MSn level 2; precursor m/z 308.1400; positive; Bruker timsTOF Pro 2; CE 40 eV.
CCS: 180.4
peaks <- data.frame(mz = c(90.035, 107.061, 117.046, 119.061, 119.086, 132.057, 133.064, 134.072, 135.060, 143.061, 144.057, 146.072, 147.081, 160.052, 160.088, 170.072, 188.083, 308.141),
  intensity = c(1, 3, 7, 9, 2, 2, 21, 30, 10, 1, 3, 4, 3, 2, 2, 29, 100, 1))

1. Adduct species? [M+H]+
2. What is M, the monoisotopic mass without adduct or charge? 307.1321
3. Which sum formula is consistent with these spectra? C18H17N3O2
4. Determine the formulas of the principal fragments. 188.083 C10H10N3O+; 170.072 C10H8N3+; 147.081 C10H11O+; 146.072 C8H8N3+; 144.057 C8H6N3+; 134.072 C7H8N3+; 133.064 C9H9O+
5. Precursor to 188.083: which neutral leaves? C8H8O
6. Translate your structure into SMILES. Cc1ccc2c(c1)CCC(c1nc(-c3cccnc3C)no1)O2
